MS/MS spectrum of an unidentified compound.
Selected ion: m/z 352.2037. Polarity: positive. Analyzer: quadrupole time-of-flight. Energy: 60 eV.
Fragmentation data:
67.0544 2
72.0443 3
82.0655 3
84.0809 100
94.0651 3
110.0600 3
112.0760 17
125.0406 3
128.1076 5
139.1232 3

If [M+H]+ is correct, the neutral compound is 352.2037 - 1.0073 = 351.1964 Da.
Formula: C18H26FN3O3, +1.7 ppm, RDBE 7 (one of 33 candidates at 10 ppm).
Given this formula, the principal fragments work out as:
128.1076 C7H14NO+, loss of C11H13FN2O2
125.0406 C7H6FO+, loss of C11H21N3O2
112.0760 C6H10NO+, loss of C12H17FN2O2
84.0809 C5H10N+, loss of C13H17FN2O3; tetrahydropyridinium (piperidine type)
82.0655 C5H8N+, loss of C13H19FN2O3
72.0443 C3H6NO+, loss of C15H21FN2O2
Likely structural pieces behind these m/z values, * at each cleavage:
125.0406 *COc1ccc(F)cc1
84.0809 *C1CCCN(*)C1
82.0655 *C1CCCN(*)C1
72.0443 *C(=O)NCC
Spectrum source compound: CCNC(=O)C1CCCN(C(=O)NC(C)COc2ccc(F)cc2)C1, C18H26FN3O3.
Stereoisomers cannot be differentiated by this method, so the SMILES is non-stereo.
